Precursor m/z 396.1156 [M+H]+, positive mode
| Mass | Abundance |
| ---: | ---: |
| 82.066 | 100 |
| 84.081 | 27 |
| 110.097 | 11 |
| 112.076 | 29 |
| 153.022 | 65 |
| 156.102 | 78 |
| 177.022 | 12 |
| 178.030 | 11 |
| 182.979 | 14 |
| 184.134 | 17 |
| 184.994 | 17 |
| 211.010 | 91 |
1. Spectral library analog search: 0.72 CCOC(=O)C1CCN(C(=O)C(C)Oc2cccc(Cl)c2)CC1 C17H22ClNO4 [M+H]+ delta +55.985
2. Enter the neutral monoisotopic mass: 395.1070
3. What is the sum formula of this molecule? C18H22ClN3O3S
4. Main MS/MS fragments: 211.010 C9H8ClN2S+, 156.102 C8H14NO2+, 82.066 C5H8N+
5. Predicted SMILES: CCOC(=O)C1CCN(C(=O)C(C)Sc2nc3ccc(Cl)cc3[nH]2)CC1
6. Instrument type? Bruker timsTOF Pro 2
7. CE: 60 eV
8. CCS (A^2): 199.8
